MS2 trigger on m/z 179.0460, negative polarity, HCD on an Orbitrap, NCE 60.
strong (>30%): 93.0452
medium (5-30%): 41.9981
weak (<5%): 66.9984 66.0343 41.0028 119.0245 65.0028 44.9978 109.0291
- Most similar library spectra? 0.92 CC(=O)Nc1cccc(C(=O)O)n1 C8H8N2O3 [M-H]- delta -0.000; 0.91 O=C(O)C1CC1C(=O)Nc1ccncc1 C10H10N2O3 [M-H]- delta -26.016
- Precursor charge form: [M-H]-
- Possible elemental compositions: C6H10F2N2S (0.0 ppm), C8H8N2O3 (-1.2 ppm)
- Molecular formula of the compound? C8H8N2O3
- Precursor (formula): C8H7N2O3-
- Which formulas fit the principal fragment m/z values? 93.0452 C5H5N2-, 41.9981 CNO-
- Signature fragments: 41.9981 = cyanate
- Notes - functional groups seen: carboxylic acid; amide; pyridine
- Molecule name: 5-acetamidopyridine-2-carboxylic acid
- 2D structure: O=C(O)c1ccc(NC(C)=O)cn1
